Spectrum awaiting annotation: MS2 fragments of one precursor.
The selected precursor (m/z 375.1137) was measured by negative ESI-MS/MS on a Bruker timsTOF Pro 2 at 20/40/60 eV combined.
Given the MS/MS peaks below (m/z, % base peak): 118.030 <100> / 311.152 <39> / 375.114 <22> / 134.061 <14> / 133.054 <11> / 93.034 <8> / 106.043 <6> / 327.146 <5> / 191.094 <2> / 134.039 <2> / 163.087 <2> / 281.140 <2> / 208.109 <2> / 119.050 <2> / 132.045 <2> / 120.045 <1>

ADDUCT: [M-H]-
FORMULA: C17H20N4O4S
SMILES: c12ccccc1c(CS(=O)(=O)NC1CCOC1c1cnn(CC)c1)no2
NAME: 1-(1,2-benzoxazol-3-yl)-N-[(2R,3S)-2-(1-ethyl-1H-pyrazol-4-yl)oxolan-3-yl]methanesulfonamide
